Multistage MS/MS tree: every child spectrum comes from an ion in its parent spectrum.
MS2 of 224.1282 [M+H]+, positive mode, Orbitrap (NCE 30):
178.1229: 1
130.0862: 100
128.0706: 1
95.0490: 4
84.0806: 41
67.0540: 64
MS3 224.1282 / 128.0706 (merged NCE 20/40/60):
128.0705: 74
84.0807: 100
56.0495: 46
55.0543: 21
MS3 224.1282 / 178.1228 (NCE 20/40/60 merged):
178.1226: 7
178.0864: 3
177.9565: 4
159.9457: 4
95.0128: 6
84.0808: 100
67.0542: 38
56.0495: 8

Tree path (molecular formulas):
C12H18NO3+, minus C6H8O gives C6H10NO2+
C12H18NO3+, minus CH2O2 gives C11H16NO+
- Write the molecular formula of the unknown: C12H17NO3
- Molecular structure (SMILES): O=C(O)C1CCCCN1C(=O)C1CC=CC1
